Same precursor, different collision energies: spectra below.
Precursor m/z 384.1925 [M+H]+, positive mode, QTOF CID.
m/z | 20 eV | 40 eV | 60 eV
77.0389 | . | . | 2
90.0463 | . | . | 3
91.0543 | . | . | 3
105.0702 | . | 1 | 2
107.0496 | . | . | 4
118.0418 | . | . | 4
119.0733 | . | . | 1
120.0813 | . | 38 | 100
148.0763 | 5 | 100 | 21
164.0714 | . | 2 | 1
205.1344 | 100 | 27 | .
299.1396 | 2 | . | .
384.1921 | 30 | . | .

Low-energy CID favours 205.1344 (C12H17N2O+), whereas high-energy CID favours 120.0813 (C8H10N+).
Q: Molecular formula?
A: C21H25N3O4
Q: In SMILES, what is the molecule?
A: CNC(=O)c1ccc(CN(C)C(C)C(=O)Nc2ccc3c(c2)OCCO3)cc1
